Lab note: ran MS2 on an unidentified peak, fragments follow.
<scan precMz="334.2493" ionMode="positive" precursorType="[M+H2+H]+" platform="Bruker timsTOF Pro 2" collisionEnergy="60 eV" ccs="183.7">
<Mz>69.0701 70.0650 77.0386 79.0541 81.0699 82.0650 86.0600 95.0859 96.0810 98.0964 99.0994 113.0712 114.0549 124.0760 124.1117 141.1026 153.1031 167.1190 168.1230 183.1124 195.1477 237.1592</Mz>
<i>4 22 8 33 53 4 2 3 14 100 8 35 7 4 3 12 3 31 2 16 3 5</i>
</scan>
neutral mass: 331.2260
precursor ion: C19H32N3O2+
fragments: 183.1124 C9H15N2O2+; 167.1190 C9H15N2O+; 113.0712 C5H9N2O+; 98.0964 C6H12N+; 96.0810 C6H10N+; 81.0699 C6H9+; 79.0541 C6H7+; 70.0650 C4H8N+
diagnostic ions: 77.0386 = phenyl
formula: C19H29N3O2
smiles: CC(C)(CNC(=O)CNC1(c2ccccc2)CC1)N1CCOCC1
